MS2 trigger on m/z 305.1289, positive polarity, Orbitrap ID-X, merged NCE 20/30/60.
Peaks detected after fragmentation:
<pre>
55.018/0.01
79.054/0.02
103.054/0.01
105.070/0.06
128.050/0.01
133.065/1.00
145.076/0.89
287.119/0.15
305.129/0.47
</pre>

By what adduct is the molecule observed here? [M+H]+. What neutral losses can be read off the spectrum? H2O (water) to 287.119. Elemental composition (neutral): C19H16N2O2. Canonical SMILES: O=C(Cc1ccc2c(c1)CCO2)Nc1cccc2cccnc12.
